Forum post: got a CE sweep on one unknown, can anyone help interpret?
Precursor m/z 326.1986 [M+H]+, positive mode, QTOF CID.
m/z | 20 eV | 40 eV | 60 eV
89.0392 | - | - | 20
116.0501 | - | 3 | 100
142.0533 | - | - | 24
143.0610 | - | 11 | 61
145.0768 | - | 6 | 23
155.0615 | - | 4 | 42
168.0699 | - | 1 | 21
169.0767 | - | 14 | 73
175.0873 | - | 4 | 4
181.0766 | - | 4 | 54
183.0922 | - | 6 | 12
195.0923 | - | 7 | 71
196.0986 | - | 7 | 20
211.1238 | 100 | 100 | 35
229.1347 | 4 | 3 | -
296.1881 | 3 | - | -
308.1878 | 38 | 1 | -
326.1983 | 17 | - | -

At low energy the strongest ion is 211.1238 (C14H15N2+), but at high energy 116.0501 (C8H6N+) outgrows it.
Q: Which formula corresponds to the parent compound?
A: C18H23N5O
Q: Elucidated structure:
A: n1(CC2CCCN(c3ccc(C#N)cc3CO)C2)nc(C)nc1C
